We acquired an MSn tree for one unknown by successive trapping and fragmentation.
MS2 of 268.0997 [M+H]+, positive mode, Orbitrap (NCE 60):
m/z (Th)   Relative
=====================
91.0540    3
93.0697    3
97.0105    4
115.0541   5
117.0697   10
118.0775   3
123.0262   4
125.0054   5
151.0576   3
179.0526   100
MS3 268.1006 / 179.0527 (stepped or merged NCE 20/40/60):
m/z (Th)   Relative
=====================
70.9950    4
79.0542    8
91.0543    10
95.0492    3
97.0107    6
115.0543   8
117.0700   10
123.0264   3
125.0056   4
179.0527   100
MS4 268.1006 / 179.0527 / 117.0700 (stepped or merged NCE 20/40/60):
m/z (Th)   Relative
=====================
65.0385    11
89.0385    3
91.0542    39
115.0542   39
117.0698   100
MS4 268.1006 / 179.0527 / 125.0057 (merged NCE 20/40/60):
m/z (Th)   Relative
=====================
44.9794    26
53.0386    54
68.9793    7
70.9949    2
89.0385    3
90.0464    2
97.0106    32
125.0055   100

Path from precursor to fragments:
C13H18NO3S+, minus C3H7NO2 gives C10H11OS+, minus CH2OS gives C9H9+
C13H18NO3S+, minus C3H7NO2 gives C10H11OS+, minus C4H6 gives C6H5OS+
Question: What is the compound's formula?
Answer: C13H17NO3S
Question: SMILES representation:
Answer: O=C(O)CCNC(=O)c1cc2c(s1)CCCCC2
